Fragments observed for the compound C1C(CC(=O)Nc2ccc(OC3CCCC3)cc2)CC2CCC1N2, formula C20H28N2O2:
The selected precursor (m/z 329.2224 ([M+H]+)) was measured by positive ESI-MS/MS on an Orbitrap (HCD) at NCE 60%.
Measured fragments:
• 67.054  66
• 81.070  36
• 93.070  57
• 108.044  100
• 109.064  24
• 109.101  46
• 124.112  32
• 152.107  81
